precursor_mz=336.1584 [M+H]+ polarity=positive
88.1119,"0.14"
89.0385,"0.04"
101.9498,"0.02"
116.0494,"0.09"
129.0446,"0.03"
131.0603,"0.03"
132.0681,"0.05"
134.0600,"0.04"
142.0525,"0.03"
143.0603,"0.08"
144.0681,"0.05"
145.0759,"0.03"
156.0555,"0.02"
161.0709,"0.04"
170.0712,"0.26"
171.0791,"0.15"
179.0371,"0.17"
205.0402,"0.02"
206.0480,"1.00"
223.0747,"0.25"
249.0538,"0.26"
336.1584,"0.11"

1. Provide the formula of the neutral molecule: C16H22ClN5O
2. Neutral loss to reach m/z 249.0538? C5H13N
3. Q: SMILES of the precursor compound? Cc1ccc(CNC(=O)NCC(C)(C)C)c(-n2cc(Cl)cn2)n1
4. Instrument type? Orbitrap ID-X, MSn scans merged into one pseudo-MS2
5. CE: stepped or merged NCE 15/20/30/40/60
